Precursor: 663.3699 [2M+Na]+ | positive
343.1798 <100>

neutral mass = 320.1900
formula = C18H25FN2O2
fragments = 343.1798 C18H25FN2NaO2+
instrument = Bruker timsTOF Pro 2
collision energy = stepped 20/40/60 eV
ccs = 293.2
